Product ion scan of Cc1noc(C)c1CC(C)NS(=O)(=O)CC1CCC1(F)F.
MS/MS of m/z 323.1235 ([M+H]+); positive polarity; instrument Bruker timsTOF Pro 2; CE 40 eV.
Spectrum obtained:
peakList = {
    79.0544: 10,
    80.0505: 10,
    81.0574: 22,
    81.0699: 5,
    85.0453: 10,
    94.0658: 14,
    95.0734: 27,
    96.0813: 100,
    97.0652: 6,
    110.0604: 6,
    111.0926: 6,
    138.0920: 70
}
